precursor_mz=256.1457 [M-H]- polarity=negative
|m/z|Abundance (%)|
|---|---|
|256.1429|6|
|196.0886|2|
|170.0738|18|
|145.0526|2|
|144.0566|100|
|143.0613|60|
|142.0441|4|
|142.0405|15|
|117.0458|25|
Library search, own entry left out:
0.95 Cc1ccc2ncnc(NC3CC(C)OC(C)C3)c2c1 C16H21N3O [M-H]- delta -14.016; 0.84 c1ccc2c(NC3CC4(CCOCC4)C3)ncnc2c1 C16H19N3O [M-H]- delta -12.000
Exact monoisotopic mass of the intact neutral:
257.1528
Formulas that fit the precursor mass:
C7H21ClFN7 (-0.5 ppm), C15H19N3O (+0.6 ppm), C13H24NO2P (-5.8 ppm), C9H21F2N3O3 (-8.3 ppm); 8 CHNOPSFCl formulas within 10 ppm
Anyone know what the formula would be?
C15H19N3O
Main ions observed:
170.0738 C10H8N3-; 144.0566 C8H6N3-; 143.0613 C9H7N2-
Rings/DBs:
8
What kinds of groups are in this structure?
benzene ring, pyrimidine
What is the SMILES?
CC1CC(Nc2ncnc3ccccc23)CC(C)O1
Substance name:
N-(2,6-dimethyloxan-4-yl)quinazolin-4-amine
Instrument:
Bruker timsTOF Pro 2
CE:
40 eV
Collision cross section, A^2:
164.7
